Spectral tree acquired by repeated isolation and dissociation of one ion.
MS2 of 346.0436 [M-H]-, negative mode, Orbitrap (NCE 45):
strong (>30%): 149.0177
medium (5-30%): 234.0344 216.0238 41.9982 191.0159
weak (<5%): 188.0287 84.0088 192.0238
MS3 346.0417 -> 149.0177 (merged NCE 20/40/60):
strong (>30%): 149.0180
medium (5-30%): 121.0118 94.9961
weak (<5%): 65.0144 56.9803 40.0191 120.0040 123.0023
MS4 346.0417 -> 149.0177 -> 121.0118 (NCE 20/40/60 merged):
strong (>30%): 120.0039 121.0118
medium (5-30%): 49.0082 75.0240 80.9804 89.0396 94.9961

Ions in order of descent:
C16H13ClN3O2S- -(C9H8ClNO2)-> C7H5N2S- -(N2)-> C7H5S-
FORMULA	C16H14ClN3O2S
SMILES	O=C(NCC(O)c1cccc(Cl)c1)c1cn[nH]c1-c1ccsc1
